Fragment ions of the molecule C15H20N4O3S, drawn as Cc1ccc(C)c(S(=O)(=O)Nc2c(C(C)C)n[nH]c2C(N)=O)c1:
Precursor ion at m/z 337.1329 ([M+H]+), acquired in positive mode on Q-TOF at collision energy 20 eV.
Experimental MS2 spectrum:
<pre>
133.065 | 13
151.099 | 4 (C7H11N4+)
152.082 | 4 (C7H10N3O+)
153.079 | 4
167.093 | 3 (C7H11N4O+)
168.101 | 100
256.144 | 6
320.107 | 35 (C15H18N3O3S+)
322.104 | 3
337.134 | 8 (C15H21N4O3S+)
</pre>
Collision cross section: 172.1
